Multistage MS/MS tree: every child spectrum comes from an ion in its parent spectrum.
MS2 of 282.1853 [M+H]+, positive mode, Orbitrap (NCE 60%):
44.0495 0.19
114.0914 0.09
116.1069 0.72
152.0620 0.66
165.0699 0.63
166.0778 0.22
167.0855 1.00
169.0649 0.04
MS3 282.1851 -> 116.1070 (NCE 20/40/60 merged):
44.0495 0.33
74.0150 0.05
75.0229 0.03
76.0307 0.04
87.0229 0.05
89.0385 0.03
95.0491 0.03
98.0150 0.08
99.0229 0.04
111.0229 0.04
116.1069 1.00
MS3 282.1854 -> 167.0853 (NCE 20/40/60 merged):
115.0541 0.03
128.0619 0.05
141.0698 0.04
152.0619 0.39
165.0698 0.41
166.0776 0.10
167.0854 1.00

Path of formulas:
C19H24NO+ -(C13H10)-> C6H14NO+
C19H24NO+ -(C6H13NO)-> C13H11+
1. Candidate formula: C19H23NO
2. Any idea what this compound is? diphenylpyraline
3. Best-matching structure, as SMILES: c1cccc(C(OC2CCN(C)CC2)c2ccccc2)c1
